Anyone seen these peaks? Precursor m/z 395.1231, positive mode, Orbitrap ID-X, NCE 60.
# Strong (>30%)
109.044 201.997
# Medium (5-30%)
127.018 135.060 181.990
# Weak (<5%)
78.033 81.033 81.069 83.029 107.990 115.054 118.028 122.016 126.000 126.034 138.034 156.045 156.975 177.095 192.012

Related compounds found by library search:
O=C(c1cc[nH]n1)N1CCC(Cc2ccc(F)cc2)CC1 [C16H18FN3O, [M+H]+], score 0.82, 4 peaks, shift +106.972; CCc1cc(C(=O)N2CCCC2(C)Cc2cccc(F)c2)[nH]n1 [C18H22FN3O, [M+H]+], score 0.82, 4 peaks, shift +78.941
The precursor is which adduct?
[M+H]+
Which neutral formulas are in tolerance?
C20H13F3N6 (+1.1 ppm), C19H20F2N2O3S (-1.1 ppm), C12H20F2N8OS2 (-2.9 ppm); 90 CHNOPSFCl formulas within 5 ppm
From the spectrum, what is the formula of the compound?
C19H20F2N2O3S
PRECURSOR_FORMULA:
C19H21F2N2O3S+
Formula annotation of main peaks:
201.997 C7H5FNO3S+, 181.990 C7H4NO3S+, 135.060 C9H8F+, 126.000 C5H4NOS+, 118.028 C7H4NO+, 109.044 C7H6F+
SMILES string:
c1c(C(=O)N2CCCCC2Cc2ccc(F)cc2)ccc(F)c1S(N)(=O)=O
